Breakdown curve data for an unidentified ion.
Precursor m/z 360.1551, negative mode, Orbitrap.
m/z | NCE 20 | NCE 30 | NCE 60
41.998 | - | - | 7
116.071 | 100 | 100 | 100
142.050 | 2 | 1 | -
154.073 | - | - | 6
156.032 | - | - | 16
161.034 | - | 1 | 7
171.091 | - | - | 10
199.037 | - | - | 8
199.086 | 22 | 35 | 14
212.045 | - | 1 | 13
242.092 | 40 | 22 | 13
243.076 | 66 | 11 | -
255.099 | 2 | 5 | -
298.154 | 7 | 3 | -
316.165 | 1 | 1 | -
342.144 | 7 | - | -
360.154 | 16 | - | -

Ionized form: [M-H]-. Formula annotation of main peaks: 243.076 C13H11N2O3-; 242.092 C13H12N3O2-; 116.071 C5H10NO2-. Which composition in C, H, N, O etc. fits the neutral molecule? C18H23N3O5. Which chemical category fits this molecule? Organic acids and derivatives / Carboxylic acids and derivatives. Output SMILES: CC(C)C(NC(=O)C(C(C)C)n1c(=O)[nH]c2ccccc2c1=O)C(=O)O.
